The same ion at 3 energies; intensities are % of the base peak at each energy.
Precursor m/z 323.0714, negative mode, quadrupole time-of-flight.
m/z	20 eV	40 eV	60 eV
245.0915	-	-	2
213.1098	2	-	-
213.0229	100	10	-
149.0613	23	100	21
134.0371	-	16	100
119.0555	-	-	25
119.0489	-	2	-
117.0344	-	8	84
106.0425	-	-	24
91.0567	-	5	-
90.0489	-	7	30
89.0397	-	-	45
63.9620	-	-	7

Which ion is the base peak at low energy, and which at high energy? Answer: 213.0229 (C9H9O4S-) and 134.0371 (C8H6O2-), respectively.
ADDUCT	[M-H]-
FRAGMENTS	213.0229 C9H9O4S-, 149.0613 C9H9O2-, 134.0371 C8H6O2-, 117.0344 C8H5O-, 106.0425 C7H6O-, 90.0489 C7H6-, 89.0397 C7H5-
FORMULA	C14H16N2O5S
NAME	methyl 3-[(3,5-dimethyl-1,2-oxazol-4-yl)sulfamoyl]-2-methylbenzoate
SMILES	S(=O)(=O)(Nc1c(C)noc1C)c1cccc(C(=O)OC)c1C
